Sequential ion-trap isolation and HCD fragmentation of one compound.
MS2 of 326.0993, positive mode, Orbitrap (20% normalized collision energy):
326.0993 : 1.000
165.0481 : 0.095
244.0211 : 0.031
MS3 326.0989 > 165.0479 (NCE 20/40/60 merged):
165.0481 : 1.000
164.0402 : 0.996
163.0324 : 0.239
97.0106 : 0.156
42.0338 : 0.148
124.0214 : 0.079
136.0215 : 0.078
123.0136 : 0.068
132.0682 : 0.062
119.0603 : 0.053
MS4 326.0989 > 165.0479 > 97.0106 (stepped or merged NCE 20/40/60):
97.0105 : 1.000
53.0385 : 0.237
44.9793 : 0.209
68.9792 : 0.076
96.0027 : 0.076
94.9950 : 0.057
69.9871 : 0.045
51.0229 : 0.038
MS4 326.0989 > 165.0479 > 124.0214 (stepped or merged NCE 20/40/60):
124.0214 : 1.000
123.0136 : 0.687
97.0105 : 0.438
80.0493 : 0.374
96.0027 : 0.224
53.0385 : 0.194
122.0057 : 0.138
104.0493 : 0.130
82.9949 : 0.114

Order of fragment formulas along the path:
C14H20N3O2S2+ -(C6H11NO2S)-> C8H9N2S+ -(C2H3N)-> C6H6NS+
- The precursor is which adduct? [M+H]+
- Molecular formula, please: C14H19N3O2S2
- Tentative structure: Cn1nccc1-c1csc(S(=O)(=O)NC2CCCCC2)c1
- What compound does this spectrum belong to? N-CYCLOHEXYL-4-(1-METHYL-1H-PYRAZOL-5-YL)THIOPHENE-2-SULFONAMIDE
